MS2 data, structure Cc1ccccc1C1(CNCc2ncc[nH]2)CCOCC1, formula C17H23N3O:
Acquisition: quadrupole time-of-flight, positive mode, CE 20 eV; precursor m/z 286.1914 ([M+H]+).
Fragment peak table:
data = [(286.192, 100, "C17H24N3O+"), (218.155, 31, "C14H20NO+"), (143.086, 25, "C11H11+"), (171.118, 24, "C13H15+"), (98.072, 23, "C4H8N3+"), (206.155, 21, "C13H20NO+"), (81.046, 18, "C4H5N2+"), (105.071, 10, "C8H9+"), (145.102, 5, "C11H13+"), (189.128, 5, "C13H17O+"), (187.113, 4, "C13H15O+"), (69.046, 3, "C3H5N2+"), (159.118, 2, "C12H15+")]
Ion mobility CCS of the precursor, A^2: 166.9
